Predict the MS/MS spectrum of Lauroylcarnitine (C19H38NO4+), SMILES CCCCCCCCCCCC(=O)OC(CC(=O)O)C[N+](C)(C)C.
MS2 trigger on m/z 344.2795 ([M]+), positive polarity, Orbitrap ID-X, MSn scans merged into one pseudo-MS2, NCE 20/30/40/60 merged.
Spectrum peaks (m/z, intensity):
#m/z, rel. int., annotation
57.0334, 47, C3H5O+
57.0698, 35, C4H9+
60.0806, 129, C3H10N+
84.0807, 29, C5H10N+
85.0282, 1000, C4H5O2+
144.1018, 48, C7H14NO2+
285.2068, 64, C16H29O4+
344.2804, 261, C19H38NO4+
